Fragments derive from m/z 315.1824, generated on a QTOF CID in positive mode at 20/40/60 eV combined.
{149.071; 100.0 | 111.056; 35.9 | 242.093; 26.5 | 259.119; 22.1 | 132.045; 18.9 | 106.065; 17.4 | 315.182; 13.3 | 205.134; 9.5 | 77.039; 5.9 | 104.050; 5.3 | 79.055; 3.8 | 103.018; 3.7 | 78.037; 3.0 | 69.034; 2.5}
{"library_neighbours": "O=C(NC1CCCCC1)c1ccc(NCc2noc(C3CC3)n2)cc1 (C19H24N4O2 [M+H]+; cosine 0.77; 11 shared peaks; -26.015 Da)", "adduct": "[M+H]+", "candidate_formulas": "C17H22N4O2 (+2.7 ppm), C9H27ClN8S (-5.3 ppm), C12H23ClN8 (+5.4 ppm); 27 CHNOPSFCl formulas within 10 ppm", "formula": "C17H22N4O2", "neutral_losses": "C4H8 (butene) to 259.119", "diagnostic_ions": "77.039 = phenyl", "smiles": "CC(C)(C)NC(=O)c1ccc(NCc2nnc(C3CC3)o2)cc1"}
